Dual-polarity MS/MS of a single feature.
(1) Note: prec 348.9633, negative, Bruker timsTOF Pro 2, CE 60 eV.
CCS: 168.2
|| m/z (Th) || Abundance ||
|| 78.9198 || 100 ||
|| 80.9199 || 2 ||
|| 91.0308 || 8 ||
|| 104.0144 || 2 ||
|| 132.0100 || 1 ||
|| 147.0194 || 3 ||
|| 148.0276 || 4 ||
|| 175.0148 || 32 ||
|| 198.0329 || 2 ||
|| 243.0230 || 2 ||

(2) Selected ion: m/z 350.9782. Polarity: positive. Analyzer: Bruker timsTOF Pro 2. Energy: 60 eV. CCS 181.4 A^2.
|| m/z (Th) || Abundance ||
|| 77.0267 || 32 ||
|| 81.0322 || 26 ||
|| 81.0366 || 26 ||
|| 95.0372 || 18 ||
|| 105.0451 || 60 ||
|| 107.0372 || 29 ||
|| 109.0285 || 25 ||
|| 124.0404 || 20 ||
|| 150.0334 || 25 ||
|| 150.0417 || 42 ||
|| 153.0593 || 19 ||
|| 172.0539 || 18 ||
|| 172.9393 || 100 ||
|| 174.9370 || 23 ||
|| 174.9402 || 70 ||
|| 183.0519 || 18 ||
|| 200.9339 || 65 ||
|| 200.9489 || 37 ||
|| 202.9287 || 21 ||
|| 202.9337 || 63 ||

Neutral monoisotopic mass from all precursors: 349.9706 from 348.9633 as [M-H]-, 349.9709 from 350.9782 as [M+H]+.
Formula	C14H8BrFN2O3
Fragments	from the [M-H]- precursor, 175.0148 C8H3N2O3-, 148.0276 C7H4N2O2-, 147.0194 C7H3N2O2-, 78.9198 Br-
Name	3-bromo-5-fluoro-N-(2-oxo-2,3-dihydro-1,3-benzoxazol-5-yl)benzamide
Smiles	O=C(Nc1ccc2oc(=O)[nH]c2c1)c1cc(F)cc(Br)c1
